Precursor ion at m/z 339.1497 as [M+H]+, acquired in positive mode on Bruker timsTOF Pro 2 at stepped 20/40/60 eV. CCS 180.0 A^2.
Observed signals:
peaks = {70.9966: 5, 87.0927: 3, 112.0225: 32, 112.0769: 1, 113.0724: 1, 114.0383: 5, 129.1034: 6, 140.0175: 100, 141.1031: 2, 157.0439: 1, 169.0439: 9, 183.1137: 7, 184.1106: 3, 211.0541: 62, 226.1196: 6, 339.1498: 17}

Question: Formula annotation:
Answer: C15H22N4O3S
Question: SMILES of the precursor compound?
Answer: CC(=O)N1CCN(C(=O)CCNC(=O)c2sc(C)nc2C)CC1
Question: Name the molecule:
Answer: N-[3-(4-acetylpiperazin-1-yl)-3-oxopropyl]-2,4-dimethyl-1,3-thiazole-5-carboxamide
